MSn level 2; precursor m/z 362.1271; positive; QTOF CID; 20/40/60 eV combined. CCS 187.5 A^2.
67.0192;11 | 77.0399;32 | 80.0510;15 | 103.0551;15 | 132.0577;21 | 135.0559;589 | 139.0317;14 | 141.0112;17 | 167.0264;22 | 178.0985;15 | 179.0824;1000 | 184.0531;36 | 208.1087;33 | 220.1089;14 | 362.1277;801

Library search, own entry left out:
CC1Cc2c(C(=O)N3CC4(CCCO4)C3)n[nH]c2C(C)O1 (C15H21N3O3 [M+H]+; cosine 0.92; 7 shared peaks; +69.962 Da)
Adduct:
[M+H]+
Formulas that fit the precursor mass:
C15H23NO7S (+0.8 ppm), C18H20ClN3O3 (+1.4 ppm), C19H15N5O3 (+6.5 ppm), C9H21F2N7O2S2 (+8.9 ppm); 88 CHNOPSFCl formulas within 10 ppm
State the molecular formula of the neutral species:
C18H20ClN3O3
Tentative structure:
CC1Cc2c(C(=O)N3CC(Oc4ccccc4Cl)C3)n[nH]c2C(C)O1
What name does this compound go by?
rac-3-(2-chlorophenoxy)-1-[(5R,7S)-5,7-dimethyl-1H,4H,5H,7H-pyrano[3,4-c]pyrazole-3-carbonyl]azetidine
